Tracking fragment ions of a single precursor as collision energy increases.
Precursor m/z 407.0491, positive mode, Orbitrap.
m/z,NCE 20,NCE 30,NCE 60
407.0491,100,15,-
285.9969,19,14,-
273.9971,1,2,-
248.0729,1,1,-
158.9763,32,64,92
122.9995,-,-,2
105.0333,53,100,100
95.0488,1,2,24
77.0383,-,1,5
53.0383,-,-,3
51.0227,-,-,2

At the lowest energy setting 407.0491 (C18H17Cl2N4OS+) is the base peak; at the highest, 105.0333 (C7H5O+) is.
ADDUCT	[M+H]+
FRAGMENTS	285.9969 C11H10Cl2N3S+; 158.9763 C7H5Cl2+; 105.0333 C7H5O+
FORMULA	C18H16Cl2N4OS
SMILES	Cn1c(CNC(=O)c2ccccc2)nnc1SCc1ccc(Cl)c(Cl)c1
